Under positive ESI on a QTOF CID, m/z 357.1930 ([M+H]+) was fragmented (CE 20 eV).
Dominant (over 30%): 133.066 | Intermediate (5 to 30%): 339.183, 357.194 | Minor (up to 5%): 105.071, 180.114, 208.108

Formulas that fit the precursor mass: C14H27F3N4OS (-0.1 ppm), C19H24N4O3 (+2.5 ppm), C16H28ClF3N2O (+4.2 ppm), C16H30F2O4S (+6.8 ppm); 48 CHNOPSFCl formulas within 10 ppm
Elemental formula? C19H24N4O3
Enter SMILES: Cc1ccc(C)c(C(=O)NC2CCCCN(Cc3nc(C)no3)C2=O)c1
Q: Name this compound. 2,5-dimethyl-N-{1-[(3-methyl-1,2,4-oxadiazol-5-yl)methyl]-2-oxoazepan-3-yl}benzamide
